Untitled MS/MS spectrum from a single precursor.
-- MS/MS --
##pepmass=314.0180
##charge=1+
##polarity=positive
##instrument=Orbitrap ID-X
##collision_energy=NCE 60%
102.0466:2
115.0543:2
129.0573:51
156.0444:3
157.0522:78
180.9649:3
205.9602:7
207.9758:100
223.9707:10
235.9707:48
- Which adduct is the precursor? [M+H]+
- Name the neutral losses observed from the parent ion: C6H6 (benzene) to 235.9707
- Chemical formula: C16H12BrNO
- Give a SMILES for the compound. O=c1[nH]c2ccc(Br)cc2cc1Cc1ccccc1
